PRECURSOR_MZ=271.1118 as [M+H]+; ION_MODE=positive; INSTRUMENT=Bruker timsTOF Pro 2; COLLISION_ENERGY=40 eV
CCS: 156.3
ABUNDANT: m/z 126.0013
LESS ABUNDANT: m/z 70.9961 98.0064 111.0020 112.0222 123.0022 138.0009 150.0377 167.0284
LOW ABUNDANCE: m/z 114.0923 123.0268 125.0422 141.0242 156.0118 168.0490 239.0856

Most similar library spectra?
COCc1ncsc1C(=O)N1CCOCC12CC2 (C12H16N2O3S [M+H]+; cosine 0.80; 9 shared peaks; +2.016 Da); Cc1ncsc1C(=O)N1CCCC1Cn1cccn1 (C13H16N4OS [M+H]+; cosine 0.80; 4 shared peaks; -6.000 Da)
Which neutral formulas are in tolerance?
C10H12F2N6O (+1.7 ppm), C12H18N2O3S (+2.6 ppm), C9H17ClF2N4O (-5.1 ppm), C11H21Cl2FN2 (-7.6 ppm), C14H19ClO3 (+8.3 ppm); 28 CHNOPSFCl formulas within 10 ppm
Proposed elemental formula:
C12H18N2O3S
Which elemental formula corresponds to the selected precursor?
C12H19N2O3S+
Putative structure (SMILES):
C(OC)c1ncsc1C(=O)N1CCOCC1(C)C
Name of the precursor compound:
4-[4-(methoxymethyl)-1,3-thiazole-5-carbonyl]-3,3-dimethylmorpholine
